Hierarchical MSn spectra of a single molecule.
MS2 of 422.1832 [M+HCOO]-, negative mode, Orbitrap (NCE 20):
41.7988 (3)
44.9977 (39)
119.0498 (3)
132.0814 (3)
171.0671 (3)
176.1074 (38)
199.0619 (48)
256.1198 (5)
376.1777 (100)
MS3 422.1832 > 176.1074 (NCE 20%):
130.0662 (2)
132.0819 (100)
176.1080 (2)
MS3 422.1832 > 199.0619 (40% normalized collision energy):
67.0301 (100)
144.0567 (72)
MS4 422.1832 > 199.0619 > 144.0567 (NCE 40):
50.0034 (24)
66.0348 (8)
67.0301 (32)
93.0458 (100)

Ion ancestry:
C22H24N5O4- -(C11H10N4O3)-> C11H14NO-
C22H24N5O4- -(C12H17NO3)-> C10H7N4O- -(C2HNO)-> C8H6N3-
Best-fit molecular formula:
C21H23N5O2
Give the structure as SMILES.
O1C(C)CN(C(=O)NCc2ccc(-n3ccnc3)nc2)CC1c1ccccc1
